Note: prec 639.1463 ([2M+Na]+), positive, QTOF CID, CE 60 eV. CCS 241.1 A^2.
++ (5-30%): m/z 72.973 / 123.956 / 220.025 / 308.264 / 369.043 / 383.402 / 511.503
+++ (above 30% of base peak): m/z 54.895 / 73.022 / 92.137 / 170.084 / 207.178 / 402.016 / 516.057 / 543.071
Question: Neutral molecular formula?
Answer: C15H14F2N2OS
Question: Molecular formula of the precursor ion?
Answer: C30H28F4N4NaO2S2+
Question: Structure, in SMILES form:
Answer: Cc1csc(C(NC(=O)c2cccc(F)c2F)C2CC2)n1
